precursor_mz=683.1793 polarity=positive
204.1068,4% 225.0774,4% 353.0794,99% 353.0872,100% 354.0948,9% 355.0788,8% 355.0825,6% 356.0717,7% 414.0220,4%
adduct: [2M+Na]+
formula: C16H15FN4OS
rdbe: 11
name: 1-[(2-cyano-4-fluorophenyl)methyl]-N-(1,3-thiazol-2-yl)pyrrolidine-2-carboxamide
smiles: N#Cc1cc(F)ccc1CN1CCCC1C(=O)Nc1nccs1
instrument: Bruker timsTOF Pro 2
collision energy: 40 eV
ccs: 258.0
